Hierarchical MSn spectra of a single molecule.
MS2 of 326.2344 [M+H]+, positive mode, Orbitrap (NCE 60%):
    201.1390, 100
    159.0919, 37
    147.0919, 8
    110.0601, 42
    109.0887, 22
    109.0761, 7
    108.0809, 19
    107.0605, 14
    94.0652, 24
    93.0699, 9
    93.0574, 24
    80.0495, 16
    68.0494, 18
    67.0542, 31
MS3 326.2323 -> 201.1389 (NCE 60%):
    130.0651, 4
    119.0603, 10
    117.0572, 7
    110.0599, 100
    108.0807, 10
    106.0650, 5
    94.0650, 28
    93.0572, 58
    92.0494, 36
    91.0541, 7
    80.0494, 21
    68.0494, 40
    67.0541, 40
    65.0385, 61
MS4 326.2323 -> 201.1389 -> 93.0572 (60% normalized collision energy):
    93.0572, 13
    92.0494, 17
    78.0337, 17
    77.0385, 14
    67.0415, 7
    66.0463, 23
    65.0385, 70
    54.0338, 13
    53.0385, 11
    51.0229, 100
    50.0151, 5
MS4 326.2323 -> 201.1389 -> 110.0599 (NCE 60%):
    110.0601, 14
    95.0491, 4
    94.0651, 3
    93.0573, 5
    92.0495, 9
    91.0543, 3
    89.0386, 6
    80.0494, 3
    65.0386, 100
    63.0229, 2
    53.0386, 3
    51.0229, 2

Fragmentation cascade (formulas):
C19H28N5+ -(C6H11N3)-> C13H17N2+ -(C7H10N)-> C6H7N+
FORMULA	C19H27N5
SMILES	CC(C)(C)c1cn(C2CC3CCC(C2)N3Cc2ccccn2)nn1
